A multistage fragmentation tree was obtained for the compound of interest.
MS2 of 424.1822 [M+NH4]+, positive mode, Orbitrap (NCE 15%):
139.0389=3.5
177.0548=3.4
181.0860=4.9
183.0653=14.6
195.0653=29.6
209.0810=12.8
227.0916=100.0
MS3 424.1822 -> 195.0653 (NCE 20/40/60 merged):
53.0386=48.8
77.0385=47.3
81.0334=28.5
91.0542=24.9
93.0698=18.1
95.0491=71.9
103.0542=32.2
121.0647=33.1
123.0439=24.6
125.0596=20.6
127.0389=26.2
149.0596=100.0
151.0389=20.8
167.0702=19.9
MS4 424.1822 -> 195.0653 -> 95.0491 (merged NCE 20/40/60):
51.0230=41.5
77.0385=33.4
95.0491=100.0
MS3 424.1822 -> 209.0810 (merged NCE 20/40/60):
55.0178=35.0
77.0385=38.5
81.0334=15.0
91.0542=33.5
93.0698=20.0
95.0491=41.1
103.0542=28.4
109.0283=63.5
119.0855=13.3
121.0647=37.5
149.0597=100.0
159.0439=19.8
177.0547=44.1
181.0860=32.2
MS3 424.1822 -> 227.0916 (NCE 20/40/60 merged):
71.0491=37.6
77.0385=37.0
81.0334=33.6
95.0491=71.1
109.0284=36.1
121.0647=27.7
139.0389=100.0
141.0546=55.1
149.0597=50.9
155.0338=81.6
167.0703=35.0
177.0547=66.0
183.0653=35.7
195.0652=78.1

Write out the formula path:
C17H30NO11+ -(C7H19NO7)-> C10H11O4+ -(C4H4O3)-> C6H7O+
C17H30NO11+ -(C6H17NO7)-> C11H13O4+
C17H30NO11+ -(C6H15NO6)-> C11H15O5+
- What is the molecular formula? C17H26O11
- Common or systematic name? Morroniside
- Structural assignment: COC(=O)C1=COC(OC2OC(CO)C(O)C(O)C2O)C2C(C)OC(O)CC12
- Occurrence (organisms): Lonicera tatarica, Lonicera japonica, among others
